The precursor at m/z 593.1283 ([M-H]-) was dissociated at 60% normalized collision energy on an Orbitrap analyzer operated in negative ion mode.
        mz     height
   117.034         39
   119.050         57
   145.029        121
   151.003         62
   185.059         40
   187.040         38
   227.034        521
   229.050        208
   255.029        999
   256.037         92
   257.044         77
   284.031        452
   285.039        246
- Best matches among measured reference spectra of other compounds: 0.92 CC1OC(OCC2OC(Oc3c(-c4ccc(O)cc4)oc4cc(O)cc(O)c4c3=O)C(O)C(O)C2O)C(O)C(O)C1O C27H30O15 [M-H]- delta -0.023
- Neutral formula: C30H26O13
- Which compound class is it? Flavonoids / Flavonoid glycosides
- Identify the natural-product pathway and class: Shikimates and Phenylpropanoids / Flavonoids / Flavonols
- Assigned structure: O=C(C=Cc1ccc(O)cc1)OCC1OC(Oc2c(-c3ccc(O)cc3)oc3cc(O)cc(O)c3c2=O)C(O)C(O)C1O
- What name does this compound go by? Tiliroside
- Occurrence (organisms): Quercus ilex, Phlomoides spectabilis, Pteridium aquilinum and others
